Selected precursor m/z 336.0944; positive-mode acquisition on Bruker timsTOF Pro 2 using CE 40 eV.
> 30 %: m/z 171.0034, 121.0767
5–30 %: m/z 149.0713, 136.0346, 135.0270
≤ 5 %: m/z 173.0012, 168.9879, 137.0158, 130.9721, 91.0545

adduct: [M+H]+
formula: C16H18ClN3OS
fragments: 171.0034 C8H8ClS+, 149.0713 C8H9N2O+, 136.0346 C8H8S+, 135.0270 C8H7S+, 121.0767 C7H9N2+
groups: amide, thiophene, pyrimidine, aryl chloride
name: N-(2-chloro-4,5,6,7-tetrahydro-1-benzothiophen-4-yl)-3-(2-methylpyrimidin-4-yl)propanamide
smiles: C1CCc2sc(Cl)cc2C1NC(=O)CCc1ccnc(C)n1
